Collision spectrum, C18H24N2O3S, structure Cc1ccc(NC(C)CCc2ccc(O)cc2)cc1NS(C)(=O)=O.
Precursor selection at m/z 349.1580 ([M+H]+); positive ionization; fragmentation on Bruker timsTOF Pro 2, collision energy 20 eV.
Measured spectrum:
peakList = [(107.050, 100, "C7H7O+"), (122.086, 3), (149.096, 34, "C10H13O+"), (201.070, 81), (203.067, 2), (203.072, 2), (349.159, 44, "C18H25N2O3S+")]
Collision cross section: 180.8
